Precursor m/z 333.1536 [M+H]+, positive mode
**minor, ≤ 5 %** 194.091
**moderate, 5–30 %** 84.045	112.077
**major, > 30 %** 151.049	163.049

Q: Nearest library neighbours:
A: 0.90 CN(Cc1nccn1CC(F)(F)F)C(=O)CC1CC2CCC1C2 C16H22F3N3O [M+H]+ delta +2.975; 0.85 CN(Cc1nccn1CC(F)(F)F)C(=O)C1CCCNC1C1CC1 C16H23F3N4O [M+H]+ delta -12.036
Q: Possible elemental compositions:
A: C10H25ClN4O6 (+0.2 ppm), C14H19F3N4O2 (+0.9 ppm), C19H22ClFN2 (+2.3 ppm), C9H22F2N6O3S (+6.3 ppm), C14H24F4O2S (+9.1 ppm); 53 CHNOPSFCl formulas within 10 ppm
Q: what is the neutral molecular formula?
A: C14H19F3N4O2
Q: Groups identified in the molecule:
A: amide, lactam, imidazole, trifluoromethyl
Q: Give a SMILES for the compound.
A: CCN1CC(C(=O)N(C)Cc2nccn2CC(F)(F)F)CC1=O
Q: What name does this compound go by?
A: 1-ethyl-N-methyl-5-oxo-N-{[1-(2,2,2-trifluoroethyl)-1H-imidazol-2-yl]methyl}pyrrolidine-3-carboxamide
Q: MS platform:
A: Bruker timsTOF Pro 2
Q: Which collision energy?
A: 40 eV
Q: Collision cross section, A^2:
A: 166.7
